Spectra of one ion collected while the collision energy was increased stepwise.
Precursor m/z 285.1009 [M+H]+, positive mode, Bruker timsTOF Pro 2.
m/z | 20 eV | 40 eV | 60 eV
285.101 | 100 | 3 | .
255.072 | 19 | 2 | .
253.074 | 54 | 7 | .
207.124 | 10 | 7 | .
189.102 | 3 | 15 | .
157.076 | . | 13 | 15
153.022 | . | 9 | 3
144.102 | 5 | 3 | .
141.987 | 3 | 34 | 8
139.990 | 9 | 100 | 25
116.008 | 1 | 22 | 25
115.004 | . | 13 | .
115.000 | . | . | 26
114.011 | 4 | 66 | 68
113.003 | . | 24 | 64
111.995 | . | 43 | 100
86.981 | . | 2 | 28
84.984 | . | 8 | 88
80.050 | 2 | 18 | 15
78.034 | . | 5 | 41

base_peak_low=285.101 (C13H18ClN2O3+); base_peak_high=111.995 (C5H3ClN+)
Question: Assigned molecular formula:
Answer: C13H17ClN2O3
Question: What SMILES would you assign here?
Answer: COCC1CC(OC)CN1C(=O)c1ccncc1Cl
Question: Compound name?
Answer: 3-chloro-4-[(2S,4R)-4-methoxy-2-(methoxymethyl)pyrrolidine-1-carbonyl]pyridine
